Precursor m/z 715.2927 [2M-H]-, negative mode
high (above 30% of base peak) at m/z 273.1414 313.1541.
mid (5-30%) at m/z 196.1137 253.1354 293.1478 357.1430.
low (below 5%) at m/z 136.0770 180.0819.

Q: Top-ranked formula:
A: C17H21F3N2O3
Q: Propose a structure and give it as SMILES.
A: CNC(=O)CC1CCN(C(C(=O)O)c2ccccc2C(F)(F)F)CC1
Q: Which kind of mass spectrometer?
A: Bruker timsTOF Pro 2
Q: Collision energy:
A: 20/40/60 eV combined
Q: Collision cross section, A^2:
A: 252.1
